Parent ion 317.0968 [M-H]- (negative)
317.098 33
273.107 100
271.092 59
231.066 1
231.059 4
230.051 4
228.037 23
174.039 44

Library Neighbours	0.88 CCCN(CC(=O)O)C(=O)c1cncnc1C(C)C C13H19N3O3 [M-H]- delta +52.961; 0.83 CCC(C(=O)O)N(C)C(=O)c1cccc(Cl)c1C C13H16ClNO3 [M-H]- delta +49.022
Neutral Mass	318.1038
Formula	C16H18N2O3S
Neutral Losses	CO2 (carbon dioxide) to 273.107; CH2O2 (formic acid (or H2O + CO)) to 271.092
Groups	carboxylic acid; amide; benzene ring; thiazole
Name	2-{1-[3-(4-methyl-1,3-thiazol-2-yl)phenyl]-N-propylformamido}acetic acid
Smiles	CCCN(CC(=O)O)C(=O)c1cccc(-c2nc(C)cs2)c1
Instrument	Bruker timsTOF Pro 2
Collision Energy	20/40/60 eV combined
Ccs	182.3
